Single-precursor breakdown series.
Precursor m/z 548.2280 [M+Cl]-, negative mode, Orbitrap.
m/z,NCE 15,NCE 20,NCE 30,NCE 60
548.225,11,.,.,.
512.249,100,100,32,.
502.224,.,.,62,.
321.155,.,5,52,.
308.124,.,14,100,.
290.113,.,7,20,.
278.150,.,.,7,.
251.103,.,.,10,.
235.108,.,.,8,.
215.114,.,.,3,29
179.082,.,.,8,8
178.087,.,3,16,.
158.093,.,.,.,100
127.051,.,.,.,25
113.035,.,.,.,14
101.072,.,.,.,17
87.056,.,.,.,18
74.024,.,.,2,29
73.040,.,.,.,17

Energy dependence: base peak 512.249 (C26H34N5O6-) at low CE -> 158.093 (C6H12N3O2-) at high CE.
1. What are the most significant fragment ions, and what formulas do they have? 512.249 C26H34N5O6-; 215.114 C8H15N4O3-; 178.087 C10H12NO2-; 158.093 C6H12N3O2-; 127.051 C5H7N2O2-; 113.035 C4H5N2O2-; 101.072 C4H9N2O-; 87.056 C3H7N2O-
2. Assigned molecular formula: C26H35N5O6
3. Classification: Carboxylic acids and derivatives / Amino acids, peptides, and analogues
4. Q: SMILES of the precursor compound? CC(NC(=O)C(N)Cc1ccc(O)cc1)C(=O)NCC(=O)N(C)C(Cc1ccccc1)C(=O)NCCO
5. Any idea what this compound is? DAMGO
